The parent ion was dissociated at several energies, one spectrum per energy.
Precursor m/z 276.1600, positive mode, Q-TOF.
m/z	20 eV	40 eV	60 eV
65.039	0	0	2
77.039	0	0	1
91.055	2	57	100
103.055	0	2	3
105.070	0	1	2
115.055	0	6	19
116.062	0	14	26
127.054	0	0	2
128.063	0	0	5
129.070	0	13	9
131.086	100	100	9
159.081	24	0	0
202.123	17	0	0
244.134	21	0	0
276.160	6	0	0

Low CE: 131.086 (C10H11+) most intense. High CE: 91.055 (C7H7+) most intense.
Q: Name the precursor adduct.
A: [M+H]+
Q: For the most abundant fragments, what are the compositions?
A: 244.134 C15H18NO2+, 202.123 C13H16NO+, 159.081 C11H11O+, 131.086 C10H11+, 129.070 C10H9+, 116.062 C9H8+, 115.055 C9H7+, 91.055 C7H7+
Q: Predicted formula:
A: C16H21NO3
Q: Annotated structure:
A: COC(=O)CC(C)NC(=O)C1(c2ccccc2C)CC1
